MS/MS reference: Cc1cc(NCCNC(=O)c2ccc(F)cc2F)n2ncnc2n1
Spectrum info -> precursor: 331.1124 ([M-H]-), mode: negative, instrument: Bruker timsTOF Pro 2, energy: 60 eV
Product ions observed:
(83.0358,100)
(148.0630,89)
(93.0143,64)
(107.0362,25)
(113.0212,19)
(106.0384,8)
(106.0426,7)
CCS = 186.1
